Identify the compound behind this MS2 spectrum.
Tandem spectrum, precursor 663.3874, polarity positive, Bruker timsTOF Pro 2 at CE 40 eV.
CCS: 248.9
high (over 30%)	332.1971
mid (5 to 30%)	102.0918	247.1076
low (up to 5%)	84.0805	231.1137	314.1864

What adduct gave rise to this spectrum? [2M+H]+. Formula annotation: C18H25N3O3. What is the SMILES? O=C(Nc1cccc(C(=O)N2CCCCC2)c1)N1CCCC(O)C1.
